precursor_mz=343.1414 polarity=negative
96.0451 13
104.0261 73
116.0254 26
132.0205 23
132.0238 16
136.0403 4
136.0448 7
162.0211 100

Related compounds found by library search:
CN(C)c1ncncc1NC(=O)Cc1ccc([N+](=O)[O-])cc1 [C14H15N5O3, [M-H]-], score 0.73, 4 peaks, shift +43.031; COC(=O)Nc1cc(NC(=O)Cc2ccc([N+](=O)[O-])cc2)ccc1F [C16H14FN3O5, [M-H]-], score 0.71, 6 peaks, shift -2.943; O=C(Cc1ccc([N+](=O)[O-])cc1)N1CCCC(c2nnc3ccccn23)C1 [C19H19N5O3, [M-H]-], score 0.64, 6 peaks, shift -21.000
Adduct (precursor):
[M-H]-
Candidate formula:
C17H20N4O4
Precursor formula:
C17H19N4O4-
Fragmentation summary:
162.0211 C8H4NO3-; 136.0403 C7H6NO2-; 96.0451 C5H6NO-
Functional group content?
amide, nitro, benzene ring, morpholine, pyrazole
Enter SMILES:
Cn1cc(C2(C)CN(C(=O)Cc3cccc([N+](=O)[O-])c3)CCO2)cn1
Instrument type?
Bruker timsTOF Pro 2
Collision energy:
60 eV
CCS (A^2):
183.3
